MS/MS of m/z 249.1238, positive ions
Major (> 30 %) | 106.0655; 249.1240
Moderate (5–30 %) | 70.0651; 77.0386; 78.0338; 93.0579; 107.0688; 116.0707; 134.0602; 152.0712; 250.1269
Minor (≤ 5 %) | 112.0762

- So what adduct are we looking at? [M+H]+
- What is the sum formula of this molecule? C13H16N2O3
- Major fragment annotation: 152.0712 C8H10NO2+, 134.0602 C8H8NO+, 106.0655 C7H8N+
- Key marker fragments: 70.0651 = pyrrolinium (proline/pyrrolidine immonium)
- Unsaturation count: 7
- Structure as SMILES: O=C(O)C1CCCN1C(=O)CCc1ccncc1
- Which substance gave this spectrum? (2R)-1-[3-(pyridin-4-yl)propanoyl]pyrrolidine-2-carboxylic acid
- Which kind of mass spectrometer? Bruker timsTOF Pro 2
- CE: 20/40/60 eV combined
- CCS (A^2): 155.5
